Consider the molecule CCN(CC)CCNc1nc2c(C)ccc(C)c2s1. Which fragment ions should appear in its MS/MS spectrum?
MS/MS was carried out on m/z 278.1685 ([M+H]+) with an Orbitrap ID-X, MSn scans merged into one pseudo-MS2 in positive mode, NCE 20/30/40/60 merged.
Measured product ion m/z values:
abundant (above 30% of base peak): m/z 100.1120 [C6H14N+],205.0794 [C11H13N2S+],278.1688 [C15H24N3S+]
less abundant (5-30%): m/z 44.0495 [C2H6N+],44.9793,72.0806 [C4H10N+],164.0528 [C9H10NS+],178.0685
low abundance (below 5%): m/z 91.0541,137.0418,163.0449 [C9H9NS+],189.0480 [C10H9N2S+]
